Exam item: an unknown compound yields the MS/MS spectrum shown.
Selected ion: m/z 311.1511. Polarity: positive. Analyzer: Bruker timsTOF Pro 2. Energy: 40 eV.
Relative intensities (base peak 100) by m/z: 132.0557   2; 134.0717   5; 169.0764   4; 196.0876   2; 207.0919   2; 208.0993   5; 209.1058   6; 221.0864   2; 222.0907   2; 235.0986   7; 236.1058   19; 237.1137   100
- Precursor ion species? [M+H]+
- Which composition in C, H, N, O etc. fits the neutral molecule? C17H18N4O2
- Inferred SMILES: CCOC(C(=O)Nc1cnc2n[nH]c(C)c2c1)c1ccccc1
- Identify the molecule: 2-ethoxy-N-{3-methyl-1H-pyrazolo[3,4-b]pyridin-5-yl}-2-phenylacetamide
